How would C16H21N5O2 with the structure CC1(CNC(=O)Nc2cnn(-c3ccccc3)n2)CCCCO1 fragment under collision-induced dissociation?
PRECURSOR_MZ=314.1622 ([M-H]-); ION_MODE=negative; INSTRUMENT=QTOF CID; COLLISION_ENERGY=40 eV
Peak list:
MZ I Ion
77.0398 3 C6H5-
104.0508 11
131.0486 3
132.0564 100
158.0359 2
159.0677 23 C8H7N4-
